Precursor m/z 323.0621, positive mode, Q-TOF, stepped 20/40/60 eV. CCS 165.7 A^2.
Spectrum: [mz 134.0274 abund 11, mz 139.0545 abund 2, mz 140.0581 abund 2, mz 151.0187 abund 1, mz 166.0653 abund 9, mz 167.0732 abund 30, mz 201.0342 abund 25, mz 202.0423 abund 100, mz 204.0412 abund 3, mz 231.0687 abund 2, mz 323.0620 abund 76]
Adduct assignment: [M+H]+
Identify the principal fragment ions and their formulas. 202.0423 C12H9ClN+, 167.0732 C12H9N+, 134.0274 C4H8NO2S+
Loss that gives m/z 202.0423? C3H7NO2S
Give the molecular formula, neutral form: C15H15ClN2O2S
Report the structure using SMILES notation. O=S1(=O)CCCN1Cc1cccc(-c2ncccc2Cl)c1
